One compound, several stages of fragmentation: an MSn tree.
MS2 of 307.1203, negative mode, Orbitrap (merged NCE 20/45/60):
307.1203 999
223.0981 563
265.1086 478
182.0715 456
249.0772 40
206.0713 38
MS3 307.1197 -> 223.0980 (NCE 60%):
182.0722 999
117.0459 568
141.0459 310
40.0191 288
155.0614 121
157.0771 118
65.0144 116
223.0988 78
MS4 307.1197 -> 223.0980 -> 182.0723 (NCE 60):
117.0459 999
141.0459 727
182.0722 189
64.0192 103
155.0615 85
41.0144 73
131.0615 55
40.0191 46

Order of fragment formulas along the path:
C17H15N4O2- -(C4H4O2)-> C13H11N4- -(C2H3N)-> C11H8N3-
{"adduct": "[M-H]-", "formula": "C17H16N4O2", "smiles": "CC(=O)Nc1cc(NC(C)=O)cc(-c2nc3ccccc3[nH]2)c1"}
